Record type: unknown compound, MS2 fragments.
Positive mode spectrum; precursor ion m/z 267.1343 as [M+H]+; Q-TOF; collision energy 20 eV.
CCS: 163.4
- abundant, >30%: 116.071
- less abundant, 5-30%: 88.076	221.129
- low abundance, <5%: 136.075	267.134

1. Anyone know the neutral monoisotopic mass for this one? 266.1267
2. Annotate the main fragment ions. 221.129 C12H17N2O2+, 136.075 C8H10NO+, 116.071 C5H10NO2+, 88.076 C4H10NO+
3. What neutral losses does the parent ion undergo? CH2O2 (formic acid (or H2O + CO)) to 221.129
4. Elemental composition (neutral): C13H18N2O4
5. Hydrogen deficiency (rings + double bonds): 6
6. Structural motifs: carboxylic acid, amide, methoxy, tertiary amine, benzene ring
7. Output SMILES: CCN(CC(=O)O)CC(=O)Nc1cccc(OC)c1
